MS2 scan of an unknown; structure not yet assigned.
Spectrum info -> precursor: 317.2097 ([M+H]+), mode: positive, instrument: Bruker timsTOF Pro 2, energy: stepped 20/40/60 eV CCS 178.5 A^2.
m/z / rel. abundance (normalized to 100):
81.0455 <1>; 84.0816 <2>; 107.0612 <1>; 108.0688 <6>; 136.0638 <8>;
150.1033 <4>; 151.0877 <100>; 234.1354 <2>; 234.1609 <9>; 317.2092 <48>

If [M+H]+ is correct, the neutral compound is 317.2097 - 1.0073 = 316.2024 Da.
Formula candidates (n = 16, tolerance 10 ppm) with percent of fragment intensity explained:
C13H25FN6O2 +0.4 ppm, 92%
C14H29N4O2P -1.2 ppm, 93%
C16H24N6O +4.0 ppm, 100%
C13H28N6OS -6.7 ppm, 92%
We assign C16H24N6O, which fits the MS/MS peaks best (+4.0 ppm; RDBE = 8).
So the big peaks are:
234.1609 C13H20N3O+, loss of C3H5N3
151.0877 C8H11N2O+, loss of C8H14N4
150.1033 C8H12N3+, loss of C8H13N3O
108.0688 C6H8N2+, loss of C10H17N4O
Rough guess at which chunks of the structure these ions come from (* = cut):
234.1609 *C1CCCCN1C(=O)c1cc(C(C)C)n(C)n1
151.0877 *C(=O)c1cc(C(C)C)n(C)n1
150.1033 *CCCCC(*)c1n[nH]c(C)n1
These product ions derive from Cc1nc(C2CCCCN2C(=O)c2cc(C(C)C)n(C)n2)n[nH]1, molecular formula C16H24N6O.
